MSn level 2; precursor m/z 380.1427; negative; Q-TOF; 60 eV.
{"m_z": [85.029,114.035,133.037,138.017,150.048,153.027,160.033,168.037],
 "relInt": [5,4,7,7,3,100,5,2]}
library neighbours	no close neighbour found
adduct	[M+HCOO]-
formula	C17H19F2N3O2
smiles	Fc1cc(C#N)cc(F)c1N1CCC(C2OCCC2C(N)=O)CC1
name	(2R,3S)-2-[1-(4-cyano-2,6-difluorophenyl)piperidin-4-yl]oxolane-3-carboxamide
